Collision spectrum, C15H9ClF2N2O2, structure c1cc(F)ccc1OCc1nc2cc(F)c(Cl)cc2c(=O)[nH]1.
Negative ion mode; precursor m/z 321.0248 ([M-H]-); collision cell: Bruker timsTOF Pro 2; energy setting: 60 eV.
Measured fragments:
111.0258 15
112.0079 6
112.0106 3
146.0273 3
174.0243 54
182.0028 12
190.0172 5
196.9921 4 C8H3ClFN2O-
208.9922 58 C9H3ClFN2O-
210.0011 100
264.0019 3
264.0094 5 C15H5ClN2O-
Ion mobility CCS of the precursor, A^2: 168.2
